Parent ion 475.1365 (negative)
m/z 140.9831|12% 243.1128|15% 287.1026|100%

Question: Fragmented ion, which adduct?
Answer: [M-H]-
Question: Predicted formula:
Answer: C23H28N2O5S2
Question: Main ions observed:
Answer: 287.1026 C15H15N2O4-, 243.1128 C14H15N2O2-
Question: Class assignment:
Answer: Amino acids, peptides, and analogues
Question: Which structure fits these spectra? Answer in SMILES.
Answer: c1ccccc1CCC(NC1CSC(c2cccs2)CN(CC(=O)O)C1=O)C(=O)OCC
Question: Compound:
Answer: Temocapril
Question: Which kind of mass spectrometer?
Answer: Orbitrap ID-X
Question: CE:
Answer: NCE 15%
